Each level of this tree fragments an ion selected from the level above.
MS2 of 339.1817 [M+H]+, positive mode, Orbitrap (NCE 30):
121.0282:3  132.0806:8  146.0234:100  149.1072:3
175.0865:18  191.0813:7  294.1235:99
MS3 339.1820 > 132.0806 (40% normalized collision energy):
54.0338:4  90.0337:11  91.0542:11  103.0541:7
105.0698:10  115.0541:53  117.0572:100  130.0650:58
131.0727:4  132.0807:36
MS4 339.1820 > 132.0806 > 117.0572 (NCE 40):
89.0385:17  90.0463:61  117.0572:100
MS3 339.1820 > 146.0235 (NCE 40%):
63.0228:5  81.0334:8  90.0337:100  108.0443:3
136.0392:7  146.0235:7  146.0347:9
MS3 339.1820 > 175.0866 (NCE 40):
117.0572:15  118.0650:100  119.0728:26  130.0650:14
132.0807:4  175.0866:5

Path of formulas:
C19H23N4O2+ -(C10H13N3O2)-> C9H10N+ -(CH3)-> C8H7N+
C19H23N4O2+ -(C11H19N3)-> C8H4NO2+
C19H23N4O2+ -(C9H12N2O)-> C10H11N2O+
formula: C19H22N4O2
smiles: n1cccc(C2CCCN2C(=O)Nc2ccc(C(=O)NCC)cc2)c1
